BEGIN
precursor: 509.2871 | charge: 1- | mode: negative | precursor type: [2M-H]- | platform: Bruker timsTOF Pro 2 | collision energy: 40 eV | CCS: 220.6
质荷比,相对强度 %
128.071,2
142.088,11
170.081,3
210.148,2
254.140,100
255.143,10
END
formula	C13H21NO4
fragments	254.140 C13H20NO4-; 170.081 C8H12NO3-; 142.088 C7H12NO2-
smiles	O=C(O)CC1CCN(C(=O)C2(O)CCCC2)CC1
